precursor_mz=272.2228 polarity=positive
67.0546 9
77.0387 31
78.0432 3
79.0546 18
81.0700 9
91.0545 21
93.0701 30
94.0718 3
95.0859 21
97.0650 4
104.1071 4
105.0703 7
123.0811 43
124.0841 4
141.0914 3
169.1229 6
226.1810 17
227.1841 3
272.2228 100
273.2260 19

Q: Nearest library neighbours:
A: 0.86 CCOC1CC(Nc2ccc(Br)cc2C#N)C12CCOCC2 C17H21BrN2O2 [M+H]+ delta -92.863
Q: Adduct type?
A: [M+H]+
Q: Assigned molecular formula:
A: C15H29NO3
Q: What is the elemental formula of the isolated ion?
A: C15H30NO3+
Q: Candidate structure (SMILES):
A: CC(C)C(O)CNC1CC(OCC)C12CCOCC2
Q: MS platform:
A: Bruker timsTOF Pro 2
Q: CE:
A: 20/40/60 eV combined
Q: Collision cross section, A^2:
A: 166.6
